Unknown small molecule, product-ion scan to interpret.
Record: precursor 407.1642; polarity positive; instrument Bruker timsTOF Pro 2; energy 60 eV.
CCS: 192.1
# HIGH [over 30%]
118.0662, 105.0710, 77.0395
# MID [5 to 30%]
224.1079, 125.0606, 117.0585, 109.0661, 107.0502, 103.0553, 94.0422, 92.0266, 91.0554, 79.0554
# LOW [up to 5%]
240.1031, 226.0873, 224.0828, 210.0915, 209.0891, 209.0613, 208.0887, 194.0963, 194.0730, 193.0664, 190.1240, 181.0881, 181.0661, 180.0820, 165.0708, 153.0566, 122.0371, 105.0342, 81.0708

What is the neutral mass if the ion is [M+H]+? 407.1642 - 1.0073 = 406.1569 Da.
Mass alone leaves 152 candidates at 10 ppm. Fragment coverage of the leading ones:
C18H20F2N6O3 +1.1 ppm, 100%
C21H22N6OS -1.6 ppm, 100%
C20H26N2O5S +1.7 ppm, 100%
Candidates C20H26N2O5S and C18H20F2N6O3 share identical fragment coverage; final call C20H26N2O5S (+1.7 ppm, RDBE 9).
With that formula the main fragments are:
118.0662 C8H8N+, loss of C12H19NO5S
117.0585 C8H7N+, loss of C12H20NO5S
109.0661 C7H9O+, loss of C13H18N2O4S
107.0502 C7H7O+, loss of C13H20N2O4S
105.0710 C8H9+, loss of C12H18N2O5S
94.0422 C6H6O+, loss of C14H21N2O4S
92.0266 C6H4O+, loss of C14H23N2O4S
79.0554 C6H7+, loss of C14H20N2O5S
77.0395 C6H5+, loss of C14H22N2O5S; phenyl
Substructures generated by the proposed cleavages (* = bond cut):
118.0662 *Cc1ccccc1CN*
117.0585 *Cc1ccccc1CN*
105.0710 *Cc1ccccc1C*
79.0554 *c1ccccc1*
Match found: C20H26N2O5S / COc1ccc(OC)c(S(=O)(=O)NCc2ccccc2CN2CCC(O)C2)c1
